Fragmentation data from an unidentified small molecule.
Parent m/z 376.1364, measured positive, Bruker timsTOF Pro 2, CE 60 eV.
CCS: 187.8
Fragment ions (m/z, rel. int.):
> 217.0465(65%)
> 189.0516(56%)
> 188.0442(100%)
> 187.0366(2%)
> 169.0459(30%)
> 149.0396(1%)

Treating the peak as [M+H]+ leaves a neutral of 376.1364 - 1.0073 = 375.1291 Da.
Taking C20H19F2NO4 from the 99 candidates at 10 ppm (+2.4 ppm error, RDBE 11).
MS2 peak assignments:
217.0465 C13H7F2O+, loss of C7H13NO3
189.0516 C12H7F2+, loss of C8H13NO4
188.0442 C12H6F2+, loss of C8H14NO4
Rough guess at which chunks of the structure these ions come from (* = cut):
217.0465 *C(=O)c1ccc(-c2ccc(F)cc2)cc1F
189.0516 *c1ccc(-c2ccc(F)cc2)cc1F
188.0442 *c1ccc(-c2ccc(F)cc2)cc1F
Verdict: O=C(O)CN(C(=O)c1ccc(-c2ccc(F)cc2)cc1F)C1CCOCC1 (formula C20H19F2NO4).
Some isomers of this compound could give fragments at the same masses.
